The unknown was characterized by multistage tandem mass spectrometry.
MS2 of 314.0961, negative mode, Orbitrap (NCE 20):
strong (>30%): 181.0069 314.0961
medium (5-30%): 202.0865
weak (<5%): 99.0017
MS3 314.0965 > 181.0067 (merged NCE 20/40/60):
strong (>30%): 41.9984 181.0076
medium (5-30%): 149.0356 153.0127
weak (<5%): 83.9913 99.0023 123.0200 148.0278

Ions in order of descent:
C16H16N3O2S- -(C9H11N)-> C7H5N2O2S-
1. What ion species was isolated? [M-H]-
2. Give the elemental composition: C16H17N3O2S
3. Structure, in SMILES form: c1(C)cc(C)cc(N2CC(C(=O)Nc3nccs3)CC2=O)c1
